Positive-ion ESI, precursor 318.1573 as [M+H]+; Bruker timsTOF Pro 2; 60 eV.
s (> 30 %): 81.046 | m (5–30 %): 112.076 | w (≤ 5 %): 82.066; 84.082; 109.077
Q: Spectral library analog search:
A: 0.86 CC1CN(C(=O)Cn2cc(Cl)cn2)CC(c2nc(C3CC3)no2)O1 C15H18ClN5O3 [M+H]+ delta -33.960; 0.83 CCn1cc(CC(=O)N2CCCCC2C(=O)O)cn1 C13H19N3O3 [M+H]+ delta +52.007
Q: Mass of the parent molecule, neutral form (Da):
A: 317.1488
Q: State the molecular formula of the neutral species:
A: C15H19N5O3
Q: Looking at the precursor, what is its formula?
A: C15H20N5O3+
Q: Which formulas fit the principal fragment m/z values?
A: 112.076 C6H10NO+; 109.077 C6H9N2+; 84.082 C5H10N+; 81.046 C4H5N2+
Q: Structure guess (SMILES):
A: CC1CN(C(=O)Cn2cccn2)CC(c2nc(C3CC3)no2)O1
